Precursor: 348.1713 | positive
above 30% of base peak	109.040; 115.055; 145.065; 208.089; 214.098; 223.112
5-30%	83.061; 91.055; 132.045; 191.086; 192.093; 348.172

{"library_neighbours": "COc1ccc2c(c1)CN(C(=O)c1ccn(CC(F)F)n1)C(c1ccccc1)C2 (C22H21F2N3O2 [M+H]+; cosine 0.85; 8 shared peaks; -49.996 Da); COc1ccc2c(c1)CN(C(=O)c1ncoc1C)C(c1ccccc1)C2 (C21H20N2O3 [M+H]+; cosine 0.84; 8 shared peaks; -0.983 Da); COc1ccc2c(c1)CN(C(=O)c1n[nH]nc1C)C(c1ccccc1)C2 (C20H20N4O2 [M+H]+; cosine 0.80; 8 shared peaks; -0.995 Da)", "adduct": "[M+H]+", "formula": "C21H21N3O2", "fragments": "223.112 C16H15O+; 115.055 C9H7+; 109.040 C5H5N2O+", "rdbe": "13", "smiles": "c12ccc(OC)cc1CN(C(=O)c1ccnn1C)C(c1ccccc1)C2", "instrument": "Bruker timsTOF Pro 2", "collision_energy": "40 eV", "ccs": "185.3"}
